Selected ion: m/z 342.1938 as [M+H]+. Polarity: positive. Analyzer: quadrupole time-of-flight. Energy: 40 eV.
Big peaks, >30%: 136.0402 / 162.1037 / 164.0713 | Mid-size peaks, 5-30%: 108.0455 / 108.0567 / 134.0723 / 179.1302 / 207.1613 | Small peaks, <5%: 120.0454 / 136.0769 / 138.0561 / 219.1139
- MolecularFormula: C18H23N5O2
- Inferred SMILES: CCOc1nc(C)ccc1C(=O)NC1CCCN(c2cccnn2)C1
